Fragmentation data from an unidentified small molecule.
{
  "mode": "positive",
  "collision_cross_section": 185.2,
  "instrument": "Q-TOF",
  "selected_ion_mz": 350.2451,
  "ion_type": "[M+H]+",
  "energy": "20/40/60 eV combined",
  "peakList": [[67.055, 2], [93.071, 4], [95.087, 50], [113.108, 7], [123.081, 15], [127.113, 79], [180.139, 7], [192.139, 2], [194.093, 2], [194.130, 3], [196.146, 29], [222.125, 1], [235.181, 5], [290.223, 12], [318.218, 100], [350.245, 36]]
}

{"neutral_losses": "CH4O (methanol) to 318.218", "formula": "C19H31N3O3", "rdbe": "6", "smiles": "COC1(C(=O)N2CCCN(Cc3cc(C)on3)CC2)CCCCCC1"}
